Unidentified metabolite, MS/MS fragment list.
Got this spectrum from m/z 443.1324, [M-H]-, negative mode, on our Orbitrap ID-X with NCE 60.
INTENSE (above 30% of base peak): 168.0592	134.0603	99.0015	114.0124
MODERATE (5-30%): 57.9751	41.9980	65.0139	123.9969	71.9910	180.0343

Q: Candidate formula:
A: C20H24N6O2S2
Q: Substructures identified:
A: amide; thioether; benzene ring; thiazole
Q: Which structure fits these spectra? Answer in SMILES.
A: Cc1cccc(C(=O)NC(c2nnc(SCC(=O)Nc3nccs3)n2C)C(C)C)c1
